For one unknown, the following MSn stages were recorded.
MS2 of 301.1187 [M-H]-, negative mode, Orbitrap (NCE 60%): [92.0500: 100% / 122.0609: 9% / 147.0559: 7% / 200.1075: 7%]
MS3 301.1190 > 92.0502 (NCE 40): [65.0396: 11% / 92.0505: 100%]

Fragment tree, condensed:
C16H17N2O4- -(C10H11NO4)-> C6H6N-
Formula: C16H18N2O4
Smiles: O=C(O)CNC(=O)c1ccc(NC(=O)CC2C=CCC2)cc1
